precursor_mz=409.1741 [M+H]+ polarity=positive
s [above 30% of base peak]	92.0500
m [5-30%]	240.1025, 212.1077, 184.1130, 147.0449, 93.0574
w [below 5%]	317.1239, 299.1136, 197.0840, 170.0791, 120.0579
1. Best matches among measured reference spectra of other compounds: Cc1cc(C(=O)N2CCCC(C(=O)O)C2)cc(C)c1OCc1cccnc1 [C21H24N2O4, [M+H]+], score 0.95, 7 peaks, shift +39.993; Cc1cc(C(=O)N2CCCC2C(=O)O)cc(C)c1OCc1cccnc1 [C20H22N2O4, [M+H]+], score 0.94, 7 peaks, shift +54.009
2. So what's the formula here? C21H23F3N2O3
3. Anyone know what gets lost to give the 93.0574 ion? C15H17F3NO3
4. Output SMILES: Cc1cc(C(=O)N2CCCC2C(O)C(F)(F)F)cc(C)c1OCc1cccnc1
5. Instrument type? Bruker timsTOF Pro 2
6. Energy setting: 40 eV
7. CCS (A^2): 186.6
